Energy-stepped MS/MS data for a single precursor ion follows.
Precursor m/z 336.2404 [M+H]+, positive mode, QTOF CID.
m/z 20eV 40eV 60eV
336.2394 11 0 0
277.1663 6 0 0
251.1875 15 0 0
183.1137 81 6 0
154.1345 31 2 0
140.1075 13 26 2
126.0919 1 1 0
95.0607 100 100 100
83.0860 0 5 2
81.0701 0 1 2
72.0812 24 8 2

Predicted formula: C17H29N5O2. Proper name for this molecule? N-methyl-4-({[(1-methyl-1H-pyrazol-4-yl)methyl](propyl)carbamoyl}amino)cyclohexane-1-carboxamide. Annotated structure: CCCN(Cc1cnn(C)c1)C(=O)NC1CCC(C(=O)NC)CC1.
